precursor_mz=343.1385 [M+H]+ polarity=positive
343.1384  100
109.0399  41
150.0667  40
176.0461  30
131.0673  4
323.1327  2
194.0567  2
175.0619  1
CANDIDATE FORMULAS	C15H17F3N4O2 (+2.5 ppm), C13H23FO9 (-4.1 ppm), C12H21ClF6N2 (+4.3 ppm); 68 CHNOPSFCl formulas within 10 ppm
FORMULA	C15H17F3N4O2
SMILES	Cn1ccc(-c2cc(C(=O)NC(C3CCCC3)C(F)(F)F)no2)n1
INSTRUMENT	Bruker timsTOF Pro 2
COLLISION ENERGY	20 eV
CCS	189.2
